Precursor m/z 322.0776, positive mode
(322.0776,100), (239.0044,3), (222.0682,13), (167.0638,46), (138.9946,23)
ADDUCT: [M+H]+
NEUTRAL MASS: 321.0703
CANDIDATE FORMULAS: C15H16ClN3OS (+0.2 ppm), C12H19NO5S2 (-0.4 ppm), C11H15NO10 (+2.3 ppm); 36 CHNOPSFCl formulas within 5 ppm
FORMULA: C15H16ClN3OS
FRAGMENTS: 222.0682 C12H13ClNO+; 167.0638 C8H11N2S+; 138.9946 C7H4ClO+
SMILES: Cc1nnc(C2CCCN(C(=O)c3ccc(Cl)cc3)C2)s1
INSTRUMENT: Orbitrap ID-X
COLLISION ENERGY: 20% (normalized)
